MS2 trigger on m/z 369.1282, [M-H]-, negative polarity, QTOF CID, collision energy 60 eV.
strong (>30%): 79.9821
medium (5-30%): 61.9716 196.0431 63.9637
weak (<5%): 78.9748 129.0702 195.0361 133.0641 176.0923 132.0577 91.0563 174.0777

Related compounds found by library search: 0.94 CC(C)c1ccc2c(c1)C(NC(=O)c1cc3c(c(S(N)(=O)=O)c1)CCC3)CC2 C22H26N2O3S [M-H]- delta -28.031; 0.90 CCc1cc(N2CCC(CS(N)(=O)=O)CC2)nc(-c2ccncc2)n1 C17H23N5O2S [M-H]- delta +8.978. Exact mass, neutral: 370.1351. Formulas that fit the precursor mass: C20H19F5O (-0.4 ppm), C20H22N2O3S (+1.0 ppm), C10H20F2N8O3S (+2.1 ppm), C14H24F2N2O5S (-5.2 ppm), C13H23FN2O9 (-8.9 ppm); 102 CHNOPSFCl formulas within 10 ppm. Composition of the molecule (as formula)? C20H22N2O3S. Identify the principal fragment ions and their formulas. 196.0431 C9H10NO2S-; 79.9821 H2NO2S-; 78.9748 HNO2S-; 63.9637 O2S-; 61.9716 NOS-. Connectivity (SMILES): Cc1cccc2c1CCC2NC(=O)c1cc2c(c(S(N)(=O)=O)c1)CCC2.
